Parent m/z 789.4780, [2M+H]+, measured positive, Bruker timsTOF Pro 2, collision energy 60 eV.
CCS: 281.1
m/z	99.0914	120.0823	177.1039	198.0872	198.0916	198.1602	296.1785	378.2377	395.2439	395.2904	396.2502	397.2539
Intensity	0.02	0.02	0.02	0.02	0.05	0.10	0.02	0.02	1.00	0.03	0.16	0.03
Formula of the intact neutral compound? C23H30N4O2. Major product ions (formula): 395.2439 C23H31N4O2+, 198.1602 C10H20N3O+, 198.0916 C13H12NO+. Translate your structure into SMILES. Cc1nc2ccccc2c(C)c1CC(=O)N1CCN(CC(=O)N2CCCC2)CC1.
